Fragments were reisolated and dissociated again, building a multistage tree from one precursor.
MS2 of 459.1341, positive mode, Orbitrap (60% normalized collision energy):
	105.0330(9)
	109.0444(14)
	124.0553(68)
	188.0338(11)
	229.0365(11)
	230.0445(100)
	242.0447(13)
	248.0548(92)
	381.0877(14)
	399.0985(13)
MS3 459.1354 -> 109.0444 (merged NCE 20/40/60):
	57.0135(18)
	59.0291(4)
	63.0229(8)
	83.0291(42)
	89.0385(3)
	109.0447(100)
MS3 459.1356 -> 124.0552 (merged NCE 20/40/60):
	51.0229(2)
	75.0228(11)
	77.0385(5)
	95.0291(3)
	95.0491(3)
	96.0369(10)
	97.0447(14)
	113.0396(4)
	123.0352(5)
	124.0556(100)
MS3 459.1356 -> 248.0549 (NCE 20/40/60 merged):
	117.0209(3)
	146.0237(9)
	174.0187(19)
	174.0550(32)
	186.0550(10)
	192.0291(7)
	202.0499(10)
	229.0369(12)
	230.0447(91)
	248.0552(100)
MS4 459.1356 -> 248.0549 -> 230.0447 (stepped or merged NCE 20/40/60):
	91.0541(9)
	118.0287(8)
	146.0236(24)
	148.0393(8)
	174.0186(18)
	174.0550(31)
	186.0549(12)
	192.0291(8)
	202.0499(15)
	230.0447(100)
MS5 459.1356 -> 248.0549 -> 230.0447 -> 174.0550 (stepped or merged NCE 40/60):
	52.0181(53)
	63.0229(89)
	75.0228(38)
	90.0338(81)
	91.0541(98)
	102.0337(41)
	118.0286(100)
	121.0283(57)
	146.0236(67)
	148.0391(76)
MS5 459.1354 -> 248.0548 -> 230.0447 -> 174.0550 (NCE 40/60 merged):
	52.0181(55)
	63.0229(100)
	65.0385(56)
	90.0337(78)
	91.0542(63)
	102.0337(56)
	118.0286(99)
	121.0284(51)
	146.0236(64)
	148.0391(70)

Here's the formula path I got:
C26H20FN2O5+ -(C19H13NO5)-> C7H7FN+
{"adduct": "[M+H]+", "formula": "C26H19FN2O5", "smiles": "c1cc(NC(=O)Cn2cc(C(=O)c3ccccc3)c(=O)c3cc4c(cc32)OCCO4)ccc1F"}
